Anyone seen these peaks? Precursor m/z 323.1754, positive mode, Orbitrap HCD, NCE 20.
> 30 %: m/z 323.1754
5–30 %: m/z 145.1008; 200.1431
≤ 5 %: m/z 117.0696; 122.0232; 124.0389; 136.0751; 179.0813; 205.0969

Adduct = [M+H]+
Formula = C20H22N2O2
Fragments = 200.1431 C14H18N+, 145.1008 C11H13+, 124.0389 C6H6NO2+, 122.0232 C6H4NO2+
Smiles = Cc1ccccc1C1CC(N(C(=O)c2cncc(O)c2)C2CC2)C1
